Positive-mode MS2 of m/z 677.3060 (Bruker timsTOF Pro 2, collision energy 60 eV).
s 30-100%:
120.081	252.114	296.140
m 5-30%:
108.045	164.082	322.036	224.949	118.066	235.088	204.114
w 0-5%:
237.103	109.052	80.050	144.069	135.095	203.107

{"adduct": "[2M+H]+", "formula": "C17H18N6O2", "smiles": "Cc1nnnn1C(Cc1ccccc1)C(=O)NCc1cccc(=O)[nH]1"}
